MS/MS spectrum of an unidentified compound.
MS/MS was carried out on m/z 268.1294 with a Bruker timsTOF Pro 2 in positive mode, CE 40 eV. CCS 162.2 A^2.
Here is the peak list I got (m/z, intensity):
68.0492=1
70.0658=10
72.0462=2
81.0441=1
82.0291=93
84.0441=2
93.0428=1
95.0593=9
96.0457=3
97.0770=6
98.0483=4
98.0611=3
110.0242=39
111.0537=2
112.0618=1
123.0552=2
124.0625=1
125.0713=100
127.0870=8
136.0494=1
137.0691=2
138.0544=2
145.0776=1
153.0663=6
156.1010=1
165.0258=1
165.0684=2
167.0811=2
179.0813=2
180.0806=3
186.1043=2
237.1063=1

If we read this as [M+H]+, the neutral should be 268.1294 - 1.0073 = 267.1221 Da.
Q: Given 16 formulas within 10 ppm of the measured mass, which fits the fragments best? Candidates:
C12H17N3O4 +0.8 ppm, 96%
C10H19F2N3OS +1.6 ppm, 78%
C13H13N7 -4.2 ppm, 79%
C10H14FN7O -8.5 ppm, 86%
C10H16F3N3O2 +10.0 ppm, 78%
Best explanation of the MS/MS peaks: C12H17N3O4 (+0.8 ppm, RDBE 6).
My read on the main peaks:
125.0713 C6H9N2O+, loss of C6H9NO3
110.0242 C5H4NO2+, loss of C7H14N2O2
95.0593 C5H7N2+, loss of C7H11NO4
82.0291 C4H4NO+, loss of C8H14N2O3
70.0658 C4H8N+, loss of C8H10N2O4
Candidate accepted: COCCN1CCN(C(=O)c2cc(C)no2)CC1=O, C12H17N3O4.
